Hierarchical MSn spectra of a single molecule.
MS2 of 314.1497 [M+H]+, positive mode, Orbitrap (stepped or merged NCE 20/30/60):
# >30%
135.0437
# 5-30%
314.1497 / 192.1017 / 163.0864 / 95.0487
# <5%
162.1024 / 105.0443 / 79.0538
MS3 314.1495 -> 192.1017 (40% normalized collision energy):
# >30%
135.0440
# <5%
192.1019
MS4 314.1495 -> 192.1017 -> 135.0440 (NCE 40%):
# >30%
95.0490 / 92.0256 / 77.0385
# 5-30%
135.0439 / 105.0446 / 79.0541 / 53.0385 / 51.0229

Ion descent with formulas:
C17H20N3O3+ -(C6H6N2O)-> C11H14NO2+ -(C3H7N)-> C8H7O2+
1. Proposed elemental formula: C17H19N3O3
2. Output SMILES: COc1ccccc1C(=O)NCCCNC(=O)c1ccccn1
3. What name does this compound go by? N-[3-(o-anisoylamino)propyl]picolinamide
